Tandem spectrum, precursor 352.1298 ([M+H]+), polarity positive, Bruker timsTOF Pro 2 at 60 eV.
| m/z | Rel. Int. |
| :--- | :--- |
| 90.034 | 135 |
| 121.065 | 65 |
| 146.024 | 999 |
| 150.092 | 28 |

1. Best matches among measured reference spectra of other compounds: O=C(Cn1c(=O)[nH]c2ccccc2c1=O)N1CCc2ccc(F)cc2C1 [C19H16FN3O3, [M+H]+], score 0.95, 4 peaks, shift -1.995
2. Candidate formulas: C19H17N3O4 (+1.8 ppm), C16H21ClF3NO2 (+3.5 ppm), C9H23F2N5O3S2 (+4.2 ppm), C24H17NO2 (-9.7 ppm); 77 CHNOPSFCl formulas within 10 ppm
3. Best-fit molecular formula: C19H17N3O4
4. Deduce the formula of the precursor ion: C19H18N3O4+
5. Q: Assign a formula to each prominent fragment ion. 146.024 C8H4NO2+; 121.065 C8H9O+; 90.034 C6H4N+
6. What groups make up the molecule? amide; phenol; benzene ring; pyrimidine
7. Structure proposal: O=C(Cn1c(=O)[nH]c2ccccc2c1=O)N1CCc2ccc(O)cc2C1
